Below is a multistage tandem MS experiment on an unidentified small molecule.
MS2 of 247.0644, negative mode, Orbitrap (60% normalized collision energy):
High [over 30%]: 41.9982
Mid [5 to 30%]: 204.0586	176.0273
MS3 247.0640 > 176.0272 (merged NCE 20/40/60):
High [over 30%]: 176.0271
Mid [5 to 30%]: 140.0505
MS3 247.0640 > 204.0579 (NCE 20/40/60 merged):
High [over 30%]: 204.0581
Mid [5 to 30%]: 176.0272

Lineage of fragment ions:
C13H12ClN2O- -(C3H5NO)-> C10H7ClN-
C13H12ClN2O- -(CHNO)-> C12H11ClN-
1. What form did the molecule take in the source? [M-H]-
2. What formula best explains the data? C13H13ClN2O
3. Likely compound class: Organoheterocyclic compounds > Indoles and derivatives > Carbazoles
4. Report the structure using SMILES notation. NC(=O)C1CCCc2c1[nH]c1ccc(Cl)cc21
